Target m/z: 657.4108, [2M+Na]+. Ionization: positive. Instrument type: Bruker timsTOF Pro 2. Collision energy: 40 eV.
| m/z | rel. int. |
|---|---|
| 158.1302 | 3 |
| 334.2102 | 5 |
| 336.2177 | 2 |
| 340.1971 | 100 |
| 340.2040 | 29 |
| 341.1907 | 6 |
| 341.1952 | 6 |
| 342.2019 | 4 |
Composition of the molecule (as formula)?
C18H27N3O2
Anyone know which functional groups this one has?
amide; primary amine; benzene ring
SMILES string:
CNC(=O)c1ccc(C)c(NC(=O)C(N)CC2CCCCC2)c1
